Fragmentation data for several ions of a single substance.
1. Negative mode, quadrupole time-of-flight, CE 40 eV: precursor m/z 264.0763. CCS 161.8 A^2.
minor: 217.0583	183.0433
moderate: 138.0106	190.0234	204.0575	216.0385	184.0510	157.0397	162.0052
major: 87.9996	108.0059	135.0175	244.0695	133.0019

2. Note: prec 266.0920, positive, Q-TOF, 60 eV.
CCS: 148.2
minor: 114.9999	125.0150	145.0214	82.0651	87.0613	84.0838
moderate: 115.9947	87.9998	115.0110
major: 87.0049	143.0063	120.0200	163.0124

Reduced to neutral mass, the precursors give 265.0836 from 264.0763 as [M-H]-; 265.0847 from 266.0920 as [M+H]+.
Formula	C10H11F4N3O
Fragments	from the [M-H]- precursor, 244.0695 C10H9F3N3O-, 190.0234 C6H3F3N3O-, 138.0106 C5HFN3O-, 135.0175 C4H2F3N2-, 133.0019 C4F3N2-
Smiles	O=C(c1[nH]ncc1C(F)(F)F)N1CCC(F)CC1
